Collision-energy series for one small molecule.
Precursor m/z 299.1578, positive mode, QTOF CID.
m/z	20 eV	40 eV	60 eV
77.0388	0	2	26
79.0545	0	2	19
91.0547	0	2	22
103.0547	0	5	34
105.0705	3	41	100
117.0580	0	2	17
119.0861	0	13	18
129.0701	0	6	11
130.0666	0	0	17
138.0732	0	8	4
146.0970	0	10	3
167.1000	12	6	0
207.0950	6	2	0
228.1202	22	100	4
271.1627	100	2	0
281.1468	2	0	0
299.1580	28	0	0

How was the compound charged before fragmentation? [M+H]+. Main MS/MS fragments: 271.1627 C14H21F2N2O+, 228.1202 C12H16F2NO+, 167.1000 C6H13F2N2O+, 130.0666 C6H9FNO+, 129.0701 C10H9+, 117.0580 C5H8FNO+, 103.0547 C8H7+, 91.0547 C7H7+. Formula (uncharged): C15H20F2N2O2. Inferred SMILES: Cc1ccccc1C1C(=O)NCCN1CCOCC(F)F.
